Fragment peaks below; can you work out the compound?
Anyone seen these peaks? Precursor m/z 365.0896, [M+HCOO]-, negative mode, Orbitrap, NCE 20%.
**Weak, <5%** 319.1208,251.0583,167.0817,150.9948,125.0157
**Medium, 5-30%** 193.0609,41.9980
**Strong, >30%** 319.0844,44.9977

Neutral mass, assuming [M+HCOO]-: 365.0896 - 44.9982 = 320.0914 Da.
Elemental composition C16H17ClN2O3 (-4.3 ppm, RDBE 9), picked from 37 formulas within 5 ppm.
Taking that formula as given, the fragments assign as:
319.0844 C16H16ClN2O3-, loss of formic acid from the adduct (CH2O2)
193.0609 C9H9N2O3-, loss of C8H9ClO2
150.9948 C8H4ClO-, loss of C9H14N2O4
125.0157 C7H6Cl-, loss of C10H12N2O5
41.9980 CNO-, loss of C16H18ClNO4; cyanate
Fragment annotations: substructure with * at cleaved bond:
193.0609 *C(=O)NCCCNC(=O)c1ccco1
150.9948 *C(=O)Cc1ccc(Cl)cc1
125.0157 *Cc1ccc(Cl)cc1
Best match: N-(3-{[(4-chlorophenyl)acetyl]amino}propyl)furan-2-carboxamide (C16H17ClN2O3), SMILES C(CCNC(=O)Cc1ccc(Cl)cc1)NC(=O)c1ccco1
